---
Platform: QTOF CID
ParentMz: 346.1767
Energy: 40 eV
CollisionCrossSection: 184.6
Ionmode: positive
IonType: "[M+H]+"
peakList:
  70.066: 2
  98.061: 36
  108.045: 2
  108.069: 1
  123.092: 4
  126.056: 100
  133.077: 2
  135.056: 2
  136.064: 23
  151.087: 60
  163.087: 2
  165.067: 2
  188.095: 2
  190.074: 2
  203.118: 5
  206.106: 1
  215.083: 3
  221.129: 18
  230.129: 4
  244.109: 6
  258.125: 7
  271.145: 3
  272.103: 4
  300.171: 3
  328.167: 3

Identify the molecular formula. C18H23N3O4
Which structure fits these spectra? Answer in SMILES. N(C(=O)CC1CCNC1=O)c1ccc2c(c1)N(C)C(=O)C(C)(C)CO2
Which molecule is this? 2-(2-oxopyrrolidin-3-yl)-N-(3,3,5-trimethyl-4-oxo-2,3,4,5-tetrahydro-1,5-benzoxazepin-7-yl)acetamide
